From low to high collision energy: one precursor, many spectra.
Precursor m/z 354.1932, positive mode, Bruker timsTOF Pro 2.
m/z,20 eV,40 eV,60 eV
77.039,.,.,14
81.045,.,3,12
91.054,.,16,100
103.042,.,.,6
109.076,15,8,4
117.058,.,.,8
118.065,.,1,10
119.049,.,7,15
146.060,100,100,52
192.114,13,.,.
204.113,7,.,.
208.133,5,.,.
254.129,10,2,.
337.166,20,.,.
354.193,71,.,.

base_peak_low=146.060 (C9H8NO+); base_peak_high=91.054 (C7H7+)
How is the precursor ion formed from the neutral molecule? [M+H]+. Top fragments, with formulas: 337.166 C19H21N4O2+; 254.129 C15H16N3O+; 192.114 C10H14N3O+; 146.060 C9H8NO+; 119.049 C8H7O+; 109.076 C6H9N2+; 91.054 C7H7+; 81.045 C4H5N2+. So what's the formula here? C19H23N5O2. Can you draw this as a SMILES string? CCn1nccc1C1NC(=O)CCC1NCc1ccc(OC)c(C#N)c1.
